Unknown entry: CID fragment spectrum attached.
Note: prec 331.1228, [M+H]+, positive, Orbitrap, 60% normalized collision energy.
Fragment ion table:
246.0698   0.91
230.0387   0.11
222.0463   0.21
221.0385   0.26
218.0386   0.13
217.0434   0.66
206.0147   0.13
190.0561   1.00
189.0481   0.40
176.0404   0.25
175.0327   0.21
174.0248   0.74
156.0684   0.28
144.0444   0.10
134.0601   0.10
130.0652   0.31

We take [M+H]+, so the intact neutral weighs 331.1228 - 1.0073 = 330.1155 Da.
How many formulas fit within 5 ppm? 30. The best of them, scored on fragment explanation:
C16H18N4O2S +1.4 ppm, 100%
C15H20ClFN2O3 +2.7 ppm, 93%
C14H20FN2O4P +3.2 ppm, 88%
Record: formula C16H18N4O2S; mass accuracy +1.4 ppm; RDBE 10; chosen by fragment support.
Annotated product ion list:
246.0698 C12H12N3OS+, loss of C4H7NO
217.0434 C11H9N2OS+, loss of C5H10N2O
190.0561 C10H10N2S+, loss of C6H9N2O2
189.0481 C10H9N2S+, loss of C6H10N2O2
176.0404 C9H8N2S+, loss of C7H11N2O2
175.0327 C9H7N2S+, loss of C7H12N2O2
174.0248 C9H6N2S+, loss of C7H13N2O2
It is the C16H18N4O2S compound drawn as c1cnc(SC)n1-c1cccc(C(=O)NCC(=O)NCC=C)c1.
